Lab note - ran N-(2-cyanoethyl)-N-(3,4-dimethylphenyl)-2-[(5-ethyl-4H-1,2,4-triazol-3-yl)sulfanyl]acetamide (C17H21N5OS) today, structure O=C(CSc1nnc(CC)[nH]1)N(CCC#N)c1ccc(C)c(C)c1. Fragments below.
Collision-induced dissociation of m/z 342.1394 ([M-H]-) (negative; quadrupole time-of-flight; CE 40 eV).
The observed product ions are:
m/z | rel_int | Ion
:-: | :-: | :-:
96.0566 | 7 | C4H6N3-
99.0157 | 16 | 
127.0216 | 82 | 
128.0291 | 100 | C4H6N3S-
140.0291 | 62 | C5H6N3S-
142.0441 | 12 | C5H8N3S-
168.0245 | 60 | C6H6N3OS-
215.1308 | 39 | 
CCS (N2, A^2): 181.1
